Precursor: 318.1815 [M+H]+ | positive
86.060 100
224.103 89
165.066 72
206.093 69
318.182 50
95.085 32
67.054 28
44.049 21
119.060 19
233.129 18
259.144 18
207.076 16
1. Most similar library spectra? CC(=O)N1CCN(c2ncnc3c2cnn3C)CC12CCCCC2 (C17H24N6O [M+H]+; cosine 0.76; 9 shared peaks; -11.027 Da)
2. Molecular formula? C17H23N3O3
3. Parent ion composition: C17H24N3O3+
4. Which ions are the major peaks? 224.103 C10H14N3O3+; 206.093 C10H12N3O2+; 165.066 C8H9N2O2+; 119.060 C7H7N2+; 95.085 C7H11+; 86.060 C4H8NO+; 67.054 C5H7+; 44.049 C2H6N+
5. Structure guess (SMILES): CC(=O)N1CCN(c2cccc(C(=O)O)n2)CC12CCCCC2
6. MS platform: Orbitrap ID-X
7. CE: merged NCE 20/30/60
